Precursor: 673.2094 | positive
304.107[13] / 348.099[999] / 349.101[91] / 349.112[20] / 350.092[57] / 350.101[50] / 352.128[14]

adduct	[2M+Na]+
neutral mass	325.1096
formula	C14H19N3O4S
fragments	348.099 C14H19N3NaO4S+
instrument	Bruker timsTOF Pro 2
collision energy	40 eV
ccs	248.4
